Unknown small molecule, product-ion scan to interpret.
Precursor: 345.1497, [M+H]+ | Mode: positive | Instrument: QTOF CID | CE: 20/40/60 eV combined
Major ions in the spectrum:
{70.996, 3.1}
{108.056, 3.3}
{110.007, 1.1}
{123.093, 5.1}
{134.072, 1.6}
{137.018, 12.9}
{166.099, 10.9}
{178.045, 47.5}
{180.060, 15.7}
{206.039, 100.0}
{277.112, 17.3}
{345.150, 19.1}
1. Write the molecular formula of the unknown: C16H20N6OS
2. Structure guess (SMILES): Cc1nc(-c2cnn(C)c2)sc1C(=O)NCC(C)Cn1cccn1
